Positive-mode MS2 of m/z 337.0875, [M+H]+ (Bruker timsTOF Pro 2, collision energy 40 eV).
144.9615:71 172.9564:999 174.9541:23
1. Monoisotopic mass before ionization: 336.0796
2. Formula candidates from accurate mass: C12H15ClF2N4O3 (+0.4 ppm), C17H18Cl2N2O (+1.8 ppm), C7H19Cl2FN8S (-3.6 ppm), C17H17FO4S (-8.7 ppm); 104 CHNOPSFCl formulas within 10 ppm
3. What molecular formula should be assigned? C17H18Cl2N2O
4. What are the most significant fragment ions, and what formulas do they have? 172.9564 C7H3Cl2O+; 144.9615 C6H3Cl2+
5. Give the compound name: 2,5-dichloro-N-[2-(dimethylamino)-2-phenylethyl]benzamide
6. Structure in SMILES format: CN(C)C(CNC(=O)c1cc(Cl)ccc1Cl)c1ccccc1
